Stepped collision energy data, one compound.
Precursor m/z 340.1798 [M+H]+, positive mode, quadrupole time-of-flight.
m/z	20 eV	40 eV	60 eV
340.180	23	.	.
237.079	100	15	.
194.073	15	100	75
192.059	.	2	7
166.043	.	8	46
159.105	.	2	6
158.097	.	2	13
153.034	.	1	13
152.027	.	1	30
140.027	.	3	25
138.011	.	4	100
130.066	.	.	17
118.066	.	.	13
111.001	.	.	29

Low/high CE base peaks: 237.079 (C12H14ClN2O+) / 138.011 (C7H5ClN+).
So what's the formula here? C17H26ClN3O2. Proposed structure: CC(CO)C(C)NC(=O)NC1CCCN(c2ccccc2Cl)C1.
